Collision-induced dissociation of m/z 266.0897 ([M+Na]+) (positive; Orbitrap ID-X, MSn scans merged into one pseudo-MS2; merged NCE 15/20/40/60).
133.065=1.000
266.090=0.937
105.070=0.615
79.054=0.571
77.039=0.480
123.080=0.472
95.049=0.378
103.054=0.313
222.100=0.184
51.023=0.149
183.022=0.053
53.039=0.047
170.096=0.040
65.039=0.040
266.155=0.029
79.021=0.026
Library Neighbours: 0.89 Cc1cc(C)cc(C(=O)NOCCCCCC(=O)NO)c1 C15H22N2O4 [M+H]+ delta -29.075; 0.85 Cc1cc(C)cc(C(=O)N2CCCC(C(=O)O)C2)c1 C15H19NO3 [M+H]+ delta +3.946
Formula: C13H13N3O2
Rdbe: 9
Smiles: Cc1ccc(-n2nnc(C(=O)O)c2C2CC2)cc1
